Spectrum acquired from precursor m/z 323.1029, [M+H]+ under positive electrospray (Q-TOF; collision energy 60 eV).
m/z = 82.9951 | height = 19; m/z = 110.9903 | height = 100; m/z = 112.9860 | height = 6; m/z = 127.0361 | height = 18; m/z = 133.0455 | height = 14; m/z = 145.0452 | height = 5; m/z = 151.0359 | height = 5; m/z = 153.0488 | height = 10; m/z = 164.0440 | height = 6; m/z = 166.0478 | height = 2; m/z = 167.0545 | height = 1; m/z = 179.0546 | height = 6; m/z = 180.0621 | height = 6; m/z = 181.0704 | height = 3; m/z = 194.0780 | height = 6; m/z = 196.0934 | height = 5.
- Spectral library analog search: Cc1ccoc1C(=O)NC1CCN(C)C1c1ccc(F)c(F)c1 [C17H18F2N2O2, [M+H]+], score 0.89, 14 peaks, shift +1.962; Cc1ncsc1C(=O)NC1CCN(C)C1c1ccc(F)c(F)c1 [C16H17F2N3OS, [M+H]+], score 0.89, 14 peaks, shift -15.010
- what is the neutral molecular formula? C16H16F2N2OS
- Calculated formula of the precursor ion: C16H17F2N2OS+
- Assigned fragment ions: 127.0361 C7H5F2+, 110.9903 C5H3OS+, 82.9951 C4H3S+
- Give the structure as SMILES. CN1CCC(NC(=O)c2ccsc2)C1c1ccc(F)c(F)c1
